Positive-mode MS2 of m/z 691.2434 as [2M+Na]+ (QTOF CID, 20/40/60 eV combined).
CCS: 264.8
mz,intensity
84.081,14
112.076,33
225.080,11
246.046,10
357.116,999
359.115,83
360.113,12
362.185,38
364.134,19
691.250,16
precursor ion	C32H38F2N8NaO2S2+
fragments	112.076 C6H10NO+
formula	C16H19FN4OS
groups	lactam, thioether, benzene ring, aryl fluoride
smiles	n1(CC)c(SCN2CCCCC2=O)nnc1-c1ccc(F)cc1
